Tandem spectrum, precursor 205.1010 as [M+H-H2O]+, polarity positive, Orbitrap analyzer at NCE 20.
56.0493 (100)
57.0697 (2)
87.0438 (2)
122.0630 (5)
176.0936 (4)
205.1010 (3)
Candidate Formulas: C16H14O (-0.8 ppm), C6H12F2N6O (+1.0 ppm), C8H16ClFN4 (-2.1 ppm), C8H18N2O3S (+2.1 ppm)
Formula: C8H18N2O3S
Diagnostic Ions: 57.0697 = butyl cation
Class: Carboxylic acids and derivatives / Amino acids, peptides, and analogues
Smiles: CCCCS(=N)(=O)CCC(N)C(=O)O
